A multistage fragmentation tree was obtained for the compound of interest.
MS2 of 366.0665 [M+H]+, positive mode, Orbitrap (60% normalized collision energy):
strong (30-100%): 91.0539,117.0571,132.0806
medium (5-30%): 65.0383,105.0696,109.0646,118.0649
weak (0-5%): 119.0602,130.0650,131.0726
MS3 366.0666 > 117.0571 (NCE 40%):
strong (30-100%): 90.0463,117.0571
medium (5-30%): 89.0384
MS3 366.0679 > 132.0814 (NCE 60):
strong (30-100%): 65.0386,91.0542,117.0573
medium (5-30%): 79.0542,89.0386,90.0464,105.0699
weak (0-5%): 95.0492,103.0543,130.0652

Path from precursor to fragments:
C16H17ClN3O3S+ -(C8H10ClN2O3S)-> C8H7N+
C16H17ClN3O3S+ -(C7H7ClN2O3S)-> C9H10N+
What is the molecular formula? C16H16ClN3O3S
How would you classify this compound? Benzene and substituted derivatives / Benzenesulfonamides
Structure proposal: CC1Cc2ccccc2N1NC(=O)c1ccc(Cl)c(S(N)(=O)=O)c1
Any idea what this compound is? Indapamide
